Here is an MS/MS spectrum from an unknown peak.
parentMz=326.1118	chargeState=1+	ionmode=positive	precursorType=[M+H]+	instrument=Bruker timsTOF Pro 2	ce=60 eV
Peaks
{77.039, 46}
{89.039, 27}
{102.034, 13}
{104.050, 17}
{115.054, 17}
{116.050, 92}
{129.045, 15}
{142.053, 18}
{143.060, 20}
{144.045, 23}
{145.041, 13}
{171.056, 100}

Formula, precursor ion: C15H15F3N3O2+
Which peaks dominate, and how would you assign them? 171.056 C10H7N2O+, 143.060 C9H7N2+, 142.053 C9H6N2+, 77.039 C6H5+
Which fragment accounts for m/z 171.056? C10H7N2O+
What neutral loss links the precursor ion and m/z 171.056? C5H8F3NO
Give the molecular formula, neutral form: C15H14F3N3O2
Sum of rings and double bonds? 9
Enter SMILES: O=C(c1cnn(-c2ccccc2)c1)N1CCC(O)(C(F)(F)F)C1
Compound: 1-(1-phenyl-1H-pyrazole-4-carbonyl)-3-(trifluoromethyl)pyrrolidin-3-ol
